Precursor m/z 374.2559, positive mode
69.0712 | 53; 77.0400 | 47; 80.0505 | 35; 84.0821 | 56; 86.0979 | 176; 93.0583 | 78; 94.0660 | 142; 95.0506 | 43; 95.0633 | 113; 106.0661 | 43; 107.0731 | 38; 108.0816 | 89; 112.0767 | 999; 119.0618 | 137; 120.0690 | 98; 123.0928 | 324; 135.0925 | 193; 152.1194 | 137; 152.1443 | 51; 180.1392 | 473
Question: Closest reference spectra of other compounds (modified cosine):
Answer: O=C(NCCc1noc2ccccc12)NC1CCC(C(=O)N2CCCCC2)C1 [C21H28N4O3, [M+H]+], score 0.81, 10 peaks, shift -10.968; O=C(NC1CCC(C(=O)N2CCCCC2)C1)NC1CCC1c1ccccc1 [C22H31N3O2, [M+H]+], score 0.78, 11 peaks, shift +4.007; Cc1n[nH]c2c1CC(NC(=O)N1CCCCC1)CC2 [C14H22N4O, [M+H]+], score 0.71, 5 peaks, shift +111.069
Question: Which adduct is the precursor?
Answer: [M+H]+
Question: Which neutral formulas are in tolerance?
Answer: C12H33ClFN9O (+1.5 ppm), C20H31N5O2 (+2.3 ppm), C19H35NO6 (+5.9 ppm), C18H30F3N5 (+8.8 ppm); 20 CHNOPSFCl formulas within 10 ppm
Question: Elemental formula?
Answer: C20H31N5O2
Question: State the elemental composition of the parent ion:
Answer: C20H32N5O2+
Question: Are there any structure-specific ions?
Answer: 84.0821 = tetrahydropyridinium (piperidine type)
Question: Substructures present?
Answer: amide, urea, piperidine, pyrazole
Question: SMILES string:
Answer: Cn1ncc(C2CC2)c1CNC(=O)NC1CCC(C(=O)N2CCCCC2)C1
Question: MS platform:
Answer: Bruker timsTOF Pro 2
Question: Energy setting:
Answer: 60 eV
Question: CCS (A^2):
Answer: 196.1
